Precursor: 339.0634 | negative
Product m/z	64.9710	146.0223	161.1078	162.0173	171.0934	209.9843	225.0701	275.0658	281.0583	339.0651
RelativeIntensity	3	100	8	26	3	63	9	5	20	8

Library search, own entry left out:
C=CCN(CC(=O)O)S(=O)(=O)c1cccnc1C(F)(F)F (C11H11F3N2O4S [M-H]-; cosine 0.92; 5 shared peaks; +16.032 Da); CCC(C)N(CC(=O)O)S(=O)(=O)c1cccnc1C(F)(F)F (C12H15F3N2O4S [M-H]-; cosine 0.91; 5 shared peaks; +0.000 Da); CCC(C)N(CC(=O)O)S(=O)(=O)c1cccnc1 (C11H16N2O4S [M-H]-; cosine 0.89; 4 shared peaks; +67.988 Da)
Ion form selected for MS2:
[M-H]-
What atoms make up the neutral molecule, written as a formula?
C12H15F3N2O4S
Annotated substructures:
carboxylic acid; sulfonamide; pyridine; trifluoromethyl
Structure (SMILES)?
CCC(C)N(CC(=O)O)S(=O)(=O)c1cnccc1C(F)(F)F
Chemical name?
2-[N-(butan-2-yl)-4-(trifluoromethyl)pyridine-3-sulfonamido]acetic acid
MS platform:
Bruker timsTOF Pro 2
Energy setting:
20 eV
CCS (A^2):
165.3
